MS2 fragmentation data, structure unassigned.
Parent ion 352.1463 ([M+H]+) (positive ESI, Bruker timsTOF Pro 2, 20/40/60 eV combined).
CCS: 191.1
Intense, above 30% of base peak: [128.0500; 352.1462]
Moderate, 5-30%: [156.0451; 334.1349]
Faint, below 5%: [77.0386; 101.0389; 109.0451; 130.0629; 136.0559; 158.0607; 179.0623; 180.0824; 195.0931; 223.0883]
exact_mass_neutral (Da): 351.1383
Give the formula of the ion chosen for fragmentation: C20H19FN3O2+
Give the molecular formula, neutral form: C20H18FN3O2
Count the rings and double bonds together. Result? 13
What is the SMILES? O=C(Nc1cc(F)cc(N2CCOCC2)c1)c1ccc2ccccc2n1
